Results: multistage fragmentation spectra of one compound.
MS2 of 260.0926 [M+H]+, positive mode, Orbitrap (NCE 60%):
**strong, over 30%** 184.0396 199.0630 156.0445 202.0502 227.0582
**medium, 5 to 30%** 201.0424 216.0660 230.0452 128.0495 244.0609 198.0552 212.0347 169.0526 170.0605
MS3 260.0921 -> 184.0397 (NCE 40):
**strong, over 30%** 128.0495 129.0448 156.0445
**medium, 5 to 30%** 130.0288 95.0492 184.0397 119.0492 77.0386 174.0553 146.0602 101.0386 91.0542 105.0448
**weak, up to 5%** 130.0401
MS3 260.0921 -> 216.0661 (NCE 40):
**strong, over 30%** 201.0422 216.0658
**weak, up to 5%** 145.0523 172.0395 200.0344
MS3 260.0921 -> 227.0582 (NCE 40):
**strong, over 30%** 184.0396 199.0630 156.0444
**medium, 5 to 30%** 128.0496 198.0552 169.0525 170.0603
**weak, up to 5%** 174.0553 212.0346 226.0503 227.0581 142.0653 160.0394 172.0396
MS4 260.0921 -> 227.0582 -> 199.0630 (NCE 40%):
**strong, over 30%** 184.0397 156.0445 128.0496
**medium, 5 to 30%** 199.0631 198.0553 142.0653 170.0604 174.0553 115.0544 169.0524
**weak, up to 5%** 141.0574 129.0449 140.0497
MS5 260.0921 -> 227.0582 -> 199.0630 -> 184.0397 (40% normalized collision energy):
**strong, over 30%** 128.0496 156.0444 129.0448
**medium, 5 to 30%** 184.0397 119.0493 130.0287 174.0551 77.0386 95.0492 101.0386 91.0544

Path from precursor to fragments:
C14H14NO4+ -(C3H8O2)-> C11H6NO2+
C14H14NO4+ -(C2H4O)-> C12H10NO3+
C14H14NO4+ -(CH5O)-> C13H9NO3+ -(CO)-> C12H9NO2+ -(CH3)-> C11H6NO2+
FORMULA	C14H13NO4
CLASS	Organoheterocyclic compounds > Quinolines and derivatives > Furanoquinolines
SMILES	COc1ccc2c(OC)c3ccoc3nc2c1OC
NAME	Skimmianine
